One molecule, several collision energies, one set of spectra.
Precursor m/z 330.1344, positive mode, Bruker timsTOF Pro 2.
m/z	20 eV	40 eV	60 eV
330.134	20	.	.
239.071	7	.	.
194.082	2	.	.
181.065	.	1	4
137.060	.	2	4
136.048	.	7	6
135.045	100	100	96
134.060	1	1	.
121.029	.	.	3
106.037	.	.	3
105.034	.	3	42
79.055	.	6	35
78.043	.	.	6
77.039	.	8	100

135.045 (C8H7O2+) rules the low-energy spectrum, and 77.039 (C6H5+) rules the high-energy one.
{"adduct": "[M+H]+", "formula": "C18H19NO5", "smiles": "COC(=O)C(c1cccc(O)c1)N(C)Cc1cccc2c1OCO2"}
